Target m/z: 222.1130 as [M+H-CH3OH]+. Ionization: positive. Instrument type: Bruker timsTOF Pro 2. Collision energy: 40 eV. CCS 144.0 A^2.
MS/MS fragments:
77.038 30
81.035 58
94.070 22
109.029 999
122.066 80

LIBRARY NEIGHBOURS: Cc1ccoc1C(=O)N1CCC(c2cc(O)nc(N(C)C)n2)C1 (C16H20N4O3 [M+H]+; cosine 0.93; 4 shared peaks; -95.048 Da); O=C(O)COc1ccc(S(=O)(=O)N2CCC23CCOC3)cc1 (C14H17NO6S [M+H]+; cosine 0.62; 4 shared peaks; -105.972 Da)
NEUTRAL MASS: 253.1314
FORMULA: C13H19NO4
FRAGMENTS: 109.029 C6H5O2+; 81.035 C5H5O+
SMILES: COCC1CC(OC)CN1C(=O)c1occc1C
